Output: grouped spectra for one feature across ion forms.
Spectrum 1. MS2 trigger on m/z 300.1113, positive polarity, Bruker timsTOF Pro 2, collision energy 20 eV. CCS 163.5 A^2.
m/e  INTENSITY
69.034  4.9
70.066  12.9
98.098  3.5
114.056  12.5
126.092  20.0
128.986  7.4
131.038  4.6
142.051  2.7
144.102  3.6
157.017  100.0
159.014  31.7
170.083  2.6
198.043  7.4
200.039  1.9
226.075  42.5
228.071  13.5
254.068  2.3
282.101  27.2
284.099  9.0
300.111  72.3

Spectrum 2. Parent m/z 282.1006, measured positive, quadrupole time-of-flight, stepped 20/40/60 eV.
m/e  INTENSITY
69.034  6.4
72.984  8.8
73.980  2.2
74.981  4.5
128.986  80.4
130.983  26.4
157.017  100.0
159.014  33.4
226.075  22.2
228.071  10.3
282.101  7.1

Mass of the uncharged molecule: 299.1040 from 300.1113 as [M+H]+, 299.1039 from 282.1006 as [M+H-H2O]+.
Formula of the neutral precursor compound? C13H18ClN3O3. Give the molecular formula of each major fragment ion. from the [M+H]+ precursor, 282.101 C13H17ClN3O2+, 226.075 C10H13ClN3O+, 157.017 C6H6ClN2O+, 126.092 C7H12NO+, 70.066 C4H8N+. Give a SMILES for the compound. CCn1ncc(Cl)c1C(=O)N(CC(C)C(=O)O)C1CC1.
